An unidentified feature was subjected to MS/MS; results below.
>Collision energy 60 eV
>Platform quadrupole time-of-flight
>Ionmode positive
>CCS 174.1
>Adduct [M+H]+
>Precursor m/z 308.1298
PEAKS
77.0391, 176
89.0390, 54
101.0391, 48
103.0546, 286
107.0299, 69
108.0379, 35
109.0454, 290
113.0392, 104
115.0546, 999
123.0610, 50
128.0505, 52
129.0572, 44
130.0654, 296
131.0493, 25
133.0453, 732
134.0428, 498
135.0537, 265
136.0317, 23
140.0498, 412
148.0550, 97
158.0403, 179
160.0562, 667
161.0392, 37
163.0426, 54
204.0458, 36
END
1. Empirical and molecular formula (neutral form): C16H18FNO4
2. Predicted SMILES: O=C(O)c1cc2c(cc1F)CCN(C(=O)CC1(O)CCC1)C2
